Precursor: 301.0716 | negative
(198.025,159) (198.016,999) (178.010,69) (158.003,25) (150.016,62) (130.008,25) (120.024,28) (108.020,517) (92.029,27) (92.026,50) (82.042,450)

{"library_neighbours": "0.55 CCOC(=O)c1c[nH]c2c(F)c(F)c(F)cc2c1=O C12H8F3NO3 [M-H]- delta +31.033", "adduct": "[M-H]-", "neutral_mass": "302.0791", "formula": "C12H10F4N4O", "smiles": "O=C(Nc1cc[nH]n1)NC(c1ccc(F)cc1)C(F)(F)F", "instrument": "Bruker timsTOF Pro 2", "collision_energy": "40 eV", "ccs": "160.4"}
